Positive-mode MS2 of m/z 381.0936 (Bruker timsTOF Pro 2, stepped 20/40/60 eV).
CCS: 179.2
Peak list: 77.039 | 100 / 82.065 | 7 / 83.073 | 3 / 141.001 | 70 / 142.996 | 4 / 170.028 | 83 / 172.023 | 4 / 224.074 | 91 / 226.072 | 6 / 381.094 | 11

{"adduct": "[M+H]+", "precursor_ion": "C17H21N2O4S2+", "diagnostic_ions": "77.039 = phenyl", "formula": "C17H20N2O4S2", "groups": "sulfonamide; benzene ring; piperidine", "smiles": "O=S(=O)(NC1CCN(S(=O)(=O)c2ccccc2)CC1)c1ccccc1"}
